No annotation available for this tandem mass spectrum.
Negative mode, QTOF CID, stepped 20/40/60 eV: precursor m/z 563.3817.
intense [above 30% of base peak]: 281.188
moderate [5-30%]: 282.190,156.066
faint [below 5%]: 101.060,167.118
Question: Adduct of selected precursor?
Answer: [2M-H]-
Question: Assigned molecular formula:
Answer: C15H26N2O3
Question: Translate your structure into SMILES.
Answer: CC(C)C(CNC(=O)N1CCC(C2CC2)CC1)C(=O)O
